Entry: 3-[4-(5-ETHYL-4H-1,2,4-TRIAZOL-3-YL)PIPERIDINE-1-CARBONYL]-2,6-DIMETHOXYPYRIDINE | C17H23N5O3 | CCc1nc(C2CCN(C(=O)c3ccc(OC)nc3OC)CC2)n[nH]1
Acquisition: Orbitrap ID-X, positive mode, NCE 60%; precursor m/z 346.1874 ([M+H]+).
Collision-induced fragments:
-----
85.028 / 11,
136.039 / 16,
154.050 / 3,
166.050 / 100,
184.060 / 5
-----
